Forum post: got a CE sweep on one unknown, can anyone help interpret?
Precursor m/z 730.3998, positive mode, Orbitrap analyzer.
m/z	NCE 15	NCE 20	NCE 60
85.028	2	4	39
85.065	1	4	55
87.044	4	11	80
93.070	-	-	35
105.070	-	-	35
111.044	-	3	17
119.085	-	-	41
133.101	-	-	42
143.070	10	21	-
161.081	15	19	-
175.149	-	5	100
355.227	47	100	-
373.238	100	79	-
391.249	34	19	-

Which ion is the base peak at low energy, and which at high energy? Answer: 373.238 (C23H33O4+) and 175.149 (C13H19+), respectively.
What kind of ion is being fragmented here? [M+NH4]+
Major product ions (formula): 391.249 C23H35O5+, 373.238 C23H33O4+, 355.227 C23H31O3+, 175.149 C13H19+, 161.081 C7H13O4+, 143.070 C7H11O3+, 133.101 C10H13+, 119.085 C9H11+
Assigned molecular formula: C36H56O14
NPClassifier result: Terpenoids / Steroids / Cardenolides
Name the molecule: Acobioside a
Give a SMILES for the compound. COC1C(O)C(OC2CC(O)C3(C)C(CCC4C3CCC3(C)C(C5=CC(=O)OC5)CCC43O)C2)OC(C)C1OC1OC(CO)C(O)C(O)C1O
Known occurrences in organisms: Acokanthera oblongifolia
